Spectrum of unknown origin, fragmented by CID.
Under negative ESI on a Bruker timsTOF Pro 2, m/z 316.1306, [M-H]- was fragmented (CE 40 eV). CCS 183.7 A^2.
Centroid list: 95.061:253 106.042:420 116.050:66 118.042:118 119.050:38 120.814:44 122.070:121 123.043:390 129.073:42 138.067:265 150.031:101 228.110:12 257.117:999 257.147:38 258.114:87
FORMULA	C16H19N3O4
SMILES	c1cc(CCNC(=O)c2cc(C)nn2C)c(OC)cc1C(=O)O
NAME	4-{2-[(1,3-dimethyl-1H-pyrazol-5-yl)formamido]ethyl}-3-methoxybenzoic acid
